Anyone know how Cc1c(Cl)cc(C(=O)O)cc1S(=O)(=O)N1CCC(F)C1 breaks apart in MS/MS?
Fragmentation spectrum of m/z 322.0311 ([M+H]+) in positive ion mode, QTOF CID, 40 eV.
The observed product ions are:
- abundant (over 30%): 141.011 169.006
- less abundant (5 to 30%): 77.039 [C6H5+] 88.056 [C4H7FN+] 113.016 [C6H6Cl+]
- low abundance (up to 5%): 123.000 [C7H4Cl+] 125.015 [C7H6Cl+] 150.995 [C8H4ClO+] 197.012
CCS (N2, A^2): 166.9
